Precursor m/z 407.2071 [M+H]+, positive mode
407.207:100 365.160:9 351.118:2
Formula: C23H26N4O3
Neutral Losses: C3H6 (propene) to 365.160
Smiles: CC1CCN(C(=O)c2cc(-c3ccc4c(c3)OCCO4)nc3c2cnn3C(C)C)C1
Instrument: Orbitrap ID-X
Collision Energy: 20% (normalized)
